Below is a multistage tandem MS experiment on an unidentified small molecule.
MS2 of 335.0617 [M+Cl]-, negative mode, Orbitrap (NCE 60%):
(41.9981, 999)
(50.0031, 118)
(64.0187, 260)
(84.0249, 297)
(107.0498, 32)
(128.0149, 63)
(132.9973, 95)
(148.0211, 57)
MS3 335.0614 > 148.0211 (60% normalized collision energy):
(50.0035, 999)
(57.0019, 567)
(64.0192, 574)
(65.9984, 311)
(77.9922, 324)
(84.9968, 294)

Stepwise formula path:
C13H14ClF2N2O4- -(C8H10ClNO2)-> C5H4F2NO2-
1. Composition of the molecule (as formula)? C13H14F2N2O4
2. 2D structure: NC(=O)C(F)(F)C1(O)CN(C(=O)OCc2ccccc2)C1
